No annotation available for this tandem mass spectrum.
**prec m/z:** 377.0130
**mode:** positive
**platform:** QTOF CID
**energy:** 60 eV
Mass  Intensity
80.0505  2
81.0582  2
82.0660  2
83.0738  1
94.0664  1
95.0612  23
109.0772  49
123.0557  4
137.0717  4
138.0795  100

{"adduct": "[M+H]+", "neutral_mass": "376.0051", "precursor_ion": "C14H15Cl2N2O4S+", "formula": "C14H14Cl2N2O4S", "rdbe": "8", "groups": "methoxy; aniline nitrogen; sulfonamide; benzene ring; pyridine; aryl chloride", "smiles": "Clc1cc(OC)c(Cl)cc1S(=O)(=O)Nc1c(C)ccn(C)c1=O", "name": "2,5-dichloro-N-(1,4-dimethyl-2-oxo-1,2-dihydropyridin-3-yl)-4-methoxybenzene-1-sulfonamide"}
